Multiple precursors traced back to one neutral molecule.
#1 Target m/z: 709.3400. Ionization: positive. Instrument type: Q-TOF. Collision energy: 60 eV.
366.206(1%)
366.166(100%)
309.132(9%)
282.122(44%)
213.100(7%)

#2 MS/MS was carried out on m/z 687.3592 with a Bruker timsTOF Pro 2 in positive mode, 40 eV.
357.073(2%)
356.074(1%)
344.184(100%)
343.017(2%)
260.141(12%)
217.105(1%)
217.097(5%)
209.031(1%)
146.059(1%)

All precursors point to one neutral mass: 343.1754 from 709.3400 as [2M+Na]+, 343.1760 from 687.3592 as [2M+H]+.
Q: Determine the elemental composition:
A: C16H21N7O2
Q: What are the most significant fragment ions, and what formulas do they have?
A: from the [2M+H]+ precursor, 344.184 C16H22N7O2+; 260.141 C14H18N3O2+; 217.097 C12H13N2O2+
Q: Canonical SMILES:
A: CC(NC(=O)N1CC2CC(C1)c1cccc(=O)n1C2)c1nnnn1C
